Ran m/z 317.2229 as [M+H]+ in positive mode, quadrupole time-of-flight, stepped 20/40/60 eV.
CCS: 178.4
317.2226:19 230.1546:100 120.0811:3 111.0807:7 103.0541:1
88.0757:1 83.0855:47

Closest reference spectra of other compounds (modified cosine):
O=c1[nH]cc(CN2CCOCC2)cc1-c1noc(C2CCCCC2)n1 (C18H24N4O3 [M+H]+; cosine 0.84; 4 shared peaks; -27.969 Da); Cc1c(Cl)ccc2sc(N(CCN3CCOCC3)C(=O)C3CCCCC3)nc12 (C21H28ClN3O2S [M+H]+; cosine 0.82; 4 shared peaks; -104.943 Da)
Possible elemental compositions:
C19H28N2O2 (+1.7 ppm), C9H26F2N8O2 (+3.0 ppm), C17H33O3P (-3.5 ppm), C18H33ClO2 (-4.1 ppm), C14H26F2N6 (-9.7 ppm); 12 CHNOPSFCl formulas within 10 ppm
Elemental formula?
C19H28N2O2
What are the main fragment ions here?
230.1546 C15H20NO+, 111.0807 C7H11O+, 83.0855 C6H11+
NEUTRAL_LOSSES:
C4H9NO (morpholine) to 230.1546
How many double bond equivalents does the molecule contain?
7
Which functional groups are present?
amide, tertiary amine, benzene ring, morpholine
What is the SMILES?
CCC1(C(=O)NCC(c2ccccc2)N2CCOCC2)CCC1
